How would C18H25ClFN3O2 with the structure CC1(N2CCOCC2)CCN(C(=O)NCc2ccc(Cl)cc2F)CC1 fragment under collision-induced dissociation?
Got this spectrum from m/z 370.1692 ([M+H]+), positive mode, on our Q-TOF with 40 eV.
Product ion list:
              M/Z    norm. int. (%)             label
=====================================================
           98.097               100           C6H12N+
           82.065                44            C5H8N+
           88.076                43          C4H10NO+
          143.007                34          C7H5ClF+
          283.101                20     C14H17ClFN2O+
          124.076                19          C7H10NO+
           95.050                 9            C6H7O+
          215.039                 8       C9H9ClFN2O+
          158.017                 6         C7H6ClFN+
           69.070                 4             C5H9+
           81.070                 3             C6H9+
           96.081                 3           C6H10N+
          100.077                 2          C5H10NO+
